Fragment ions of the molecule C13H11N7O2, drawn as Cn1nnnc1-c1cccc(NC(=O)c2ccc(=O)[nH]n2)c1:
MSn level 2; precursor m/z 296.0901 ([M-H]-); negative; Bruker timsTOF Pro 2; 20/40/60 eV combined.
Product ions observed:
strong (>30%): 95.026 239.058 268.085 296.090
medium (5-30%): 104.038 117.046 131.049 171.044 224.047
